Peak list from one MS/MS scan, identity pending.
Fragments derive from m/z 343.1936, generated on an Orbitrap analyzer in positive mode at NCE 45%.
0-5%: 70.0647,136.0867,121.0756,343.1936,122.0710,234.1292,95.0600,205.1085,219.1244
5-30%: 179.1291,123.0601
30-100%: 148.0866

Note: [M+H]+ assumed; M = 343.1936 - 1.0073 = 342.1863 Da.
Neutral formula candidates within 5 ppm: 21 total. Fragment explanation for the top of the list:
C16H24F2N4O2 -1.2 ppm, 100%
C19H23FN4O +2.1 ppm, 100%
C11H22N10O3 -3.8 ppm, 95%
C19H26N4S -4.4 ppm, 92%
Fragment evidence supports C19H23FN4O and C16H24F2N4O2 equally; accepted formula C19H23FN4O at +2.1 ppm with RDBE 10.
Which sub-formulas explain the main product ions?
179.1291 C9H15N4+, loss of C10H9FO
148.0866 C8H10N3+, loss of C11H14FNO
136.0867 C7H10N3+, loss of C12H14FNO
123.0601 C8H8F+, loss of C11H16N4O
70.0647 C4H8N+, loss of C15H16FN3O
Fragments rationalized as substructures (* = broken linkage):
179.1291 *N(C)C1CN(c2ccc(C)nn2)C1
148.0866 *C1CN(c2ccc(C)nn2)C1
136.0867 *CN(C*)c1ccc(C)nn1
123.0601 *Cc1ccc(F)c(C)c1
Identified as Cc1ccc(N2CC(N(C)C(=O)CCc3ccc(F)c(C)c3)C2)nn1 (molecular formula C19H23FN4O).
